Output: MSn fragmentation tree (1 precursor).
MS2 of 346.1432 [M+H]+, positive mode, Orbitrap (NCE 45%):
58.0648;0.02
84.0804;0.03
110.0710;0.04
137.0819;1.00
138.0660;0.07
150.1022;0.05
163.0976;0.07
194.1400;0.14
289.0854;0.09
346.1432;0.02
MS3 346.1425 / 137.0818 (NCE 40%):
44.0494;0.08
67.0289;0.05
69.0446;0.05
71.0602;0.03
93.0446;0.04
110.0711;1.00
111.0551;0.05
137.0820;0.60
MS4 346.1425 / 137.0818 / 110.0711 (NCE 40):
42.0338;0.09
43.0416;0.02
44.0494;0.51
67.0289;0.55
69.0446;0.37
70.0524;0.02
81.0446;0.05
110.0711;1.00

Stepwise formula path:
C17H21ClN5O+, minus C11H12ClNO gives C6H9N4+, minus CHN gives C5H8N3+
formula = C17H20ClN5O
smiles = CN1CCN(c2cc(NC(=O)Cc3ccc(Cl)cc3)ncn2)CC1
